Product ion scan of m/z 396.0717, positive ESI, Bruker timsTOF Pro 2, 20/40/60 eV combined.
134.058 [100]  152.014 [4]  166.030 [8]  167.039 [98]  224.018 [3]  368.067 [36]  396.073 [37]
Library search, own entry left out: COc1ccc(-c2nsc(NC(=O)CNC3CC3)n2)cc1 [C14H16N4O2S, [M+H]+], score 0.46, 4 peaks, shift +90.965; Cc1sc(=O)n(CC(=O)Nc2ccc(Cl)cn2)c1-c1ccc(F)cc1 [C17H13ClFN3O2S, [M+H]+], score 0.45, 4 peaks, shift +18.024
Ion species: [M+Na]+
Calc. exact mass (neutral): 373.0820
Molecular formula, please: C14H14F3N5O2S
Structure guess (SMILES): O=C1NCCCCC1Sc1nnnn1-c1ccc(OC(F)(F)F)cc1
